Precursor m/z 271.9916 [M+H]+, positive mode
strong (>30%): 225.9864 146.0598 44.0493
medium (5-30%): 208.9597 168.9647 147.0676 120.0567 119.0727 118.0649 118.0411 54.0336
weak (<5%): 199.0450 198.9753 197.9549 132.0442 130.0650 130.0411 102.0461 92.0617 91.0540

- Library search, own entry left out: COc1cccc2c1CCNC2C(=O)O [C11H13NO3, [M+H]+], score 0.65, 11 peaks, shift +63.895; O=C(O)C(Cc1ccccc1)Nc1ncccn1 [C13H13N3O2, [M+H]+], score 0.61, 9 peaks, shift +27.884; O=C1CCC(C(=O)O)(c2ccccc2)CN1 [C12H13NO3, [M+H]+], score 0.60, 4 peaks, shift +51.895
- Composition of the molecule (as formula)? C10H10BrNO3
- Structure, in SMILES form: c12cc(Br)ccc1OCCNC2C(=O)O
- MS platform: Orbitrap ID-X
- Energy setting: NCE 60%
